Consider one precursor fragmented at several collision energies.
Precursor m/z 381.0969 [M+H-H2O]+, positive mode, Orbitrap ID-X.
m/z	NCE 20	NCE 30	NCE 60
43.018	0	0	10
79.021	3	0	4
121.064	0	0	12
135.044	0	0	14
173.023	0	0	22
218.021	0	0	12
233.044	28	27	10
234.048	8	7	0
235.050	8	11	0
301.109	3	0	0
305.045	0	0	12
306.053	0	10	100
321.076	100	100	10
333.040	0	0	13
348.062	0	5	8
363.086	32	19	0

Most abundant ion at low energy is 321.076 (C19H13O5+); at high energy it is 306.053 (C18H10O5+).
FORMULA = C21H18O8
NAME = Daunomycinone
SMILES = COc1cccc2c1C(=O)c1c(O)c3c(c(O)c1C2=O)CC(O)(C(C)=O)CC3O
MAIN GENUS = Streptomyces
